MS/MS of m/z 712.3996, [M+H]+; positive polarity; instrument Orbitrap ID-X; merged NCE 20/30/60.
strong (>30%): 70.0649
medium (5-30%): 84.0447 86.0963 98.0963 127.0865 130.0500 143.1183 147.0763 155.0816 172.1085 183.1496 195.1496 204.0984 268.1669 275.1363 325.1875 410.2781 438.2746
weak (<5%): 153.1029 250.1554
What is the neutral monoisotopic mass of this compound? 711.3915. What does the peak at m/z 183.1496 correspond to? C10H19N2O+. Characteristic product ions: 86.0963 = leucine/isoleucine immonium, 70.0649 = pyrrolinium (proline/pyrrolidine immonium). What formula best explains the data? C31H53N9O10. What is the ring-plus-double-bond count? 10. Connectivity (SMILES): CCC(C)C(NC(=O)CNC(=O)C(CC(C)C)NC(=O)C1CCCN1C(=O)CN)C(=O)NC(C)C(=O)NCC(=O)NC(CCC(N)=O)C(=O)O. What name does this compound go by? Gplgiagq.
